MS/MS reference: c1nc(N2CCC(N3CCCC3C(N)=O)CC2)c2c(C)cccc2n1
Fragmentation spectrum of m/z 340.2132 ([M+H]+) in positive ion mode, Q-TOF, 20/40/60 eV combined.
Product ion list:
dominant, above 30% of base peak:
172.0875 226.1347 340.2137
intermediate, 5-30%:
110.0972 143.0611 145.0765 157.0643
minor, below 5%:
170.0722
